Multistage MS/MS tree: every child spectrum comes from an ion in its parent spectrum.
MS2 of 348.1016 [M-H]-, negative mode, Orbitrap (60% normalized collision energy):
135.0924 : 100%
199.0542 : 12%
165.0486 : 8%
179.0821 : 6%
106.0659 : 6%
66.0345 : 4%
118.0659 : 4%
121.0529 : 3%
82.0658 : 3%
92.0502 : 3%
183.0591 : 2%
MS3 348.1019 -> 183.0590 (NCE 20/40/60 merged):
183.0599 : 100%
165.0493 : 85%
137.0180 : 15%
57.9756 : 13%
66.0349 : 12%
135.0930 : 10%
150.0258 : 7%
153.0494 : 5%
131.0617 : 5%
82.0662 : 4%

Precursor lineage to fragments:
C16H18N3O4S- -(C8H7NO3)-> C8H11N2OS-
- Predicted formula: C16H19N3O4S
- Identify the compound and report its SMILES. CN(c1ccc(C(=O)O)cc1)S(=O)(=O)c1c2c(nn1C)CCCC2
